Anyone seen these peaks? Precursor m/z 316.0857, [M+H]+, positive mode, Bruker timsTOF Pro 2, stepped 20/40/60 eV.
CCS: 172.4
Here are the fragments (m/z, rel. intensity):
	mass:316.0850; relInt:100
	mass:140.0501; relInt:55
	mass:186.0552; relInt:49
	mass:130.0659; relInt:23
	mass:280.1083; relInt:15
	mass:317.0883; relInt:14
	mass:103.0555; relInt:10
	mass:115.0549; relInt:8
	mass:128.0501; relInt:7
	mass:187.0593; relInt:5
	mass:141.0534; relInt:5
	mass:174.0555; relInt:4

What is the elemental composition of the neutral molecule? C16H14ClN3O2. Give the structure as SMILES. OC(=O)c1cc(Cn2nc(C)c(Cl)c2C)nc2ccccc12.
